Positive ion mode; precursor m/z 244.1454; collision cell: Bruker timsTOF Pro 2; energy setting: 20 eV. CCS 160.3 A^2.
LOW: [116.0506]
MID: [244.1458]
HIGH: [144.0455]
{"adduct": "[M+H]+", "formula": "C14H17N3O", "precursor_ion": "C14H18N3O+", "fragments": "144.0455 C9H6NO+; 116.0506 C8H6N+", "smiles": "CC1CN(C(=O)c2cccc3cc[nH]c23)CCN1", "name": "7-[(3R)-3-methylpiperazine-1-carbonyl]-1H-indole"}
